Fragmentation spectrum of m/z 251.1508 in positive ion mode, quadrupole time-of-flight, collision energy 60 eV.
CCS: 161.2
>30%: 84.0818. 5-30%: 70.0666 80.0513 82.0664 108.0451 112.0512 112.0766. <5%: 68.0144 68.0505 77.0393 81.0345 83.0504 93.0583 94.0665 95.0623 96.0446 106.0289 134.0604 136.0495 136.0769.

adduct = [M+H]+
formula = C12H18N4O2
fragments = 112.0512 C4H6N3O+, 108.0451 C6H6NO+, 84.0818 C5H10N+
smiles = CCOc1cc(NC2CCCCNC2=O)ncn1
name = 3-[(6-ethoxypyrimidin-4-yl)amino]azepan-2-one
